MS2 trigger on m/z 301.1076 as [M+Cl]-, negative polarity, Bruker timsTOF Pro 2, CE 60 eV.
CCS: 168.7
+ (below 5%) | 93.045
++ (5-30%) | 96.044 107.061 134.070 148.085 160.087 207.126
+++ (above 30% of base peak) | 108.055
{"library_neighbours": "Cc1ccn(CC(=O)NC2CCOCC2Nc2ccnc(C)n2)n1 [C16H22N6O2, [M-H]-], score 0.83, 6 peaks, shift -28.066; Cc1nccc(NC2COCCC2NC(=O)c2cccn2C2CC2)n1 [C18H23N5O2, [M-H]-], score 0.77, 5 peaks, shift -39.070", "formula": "C12H18N4O3", "groups": "amide; alcohol; pyrimidine", "smiles": "Cc1nccc(NC2COCCC2NC(=O)CO)n1", "name": "2-hydroxy-N-[(3S,4S)-3-[(2-methylpyrimidin-4-yl)amino]oxan-4-yl]acetamide"}
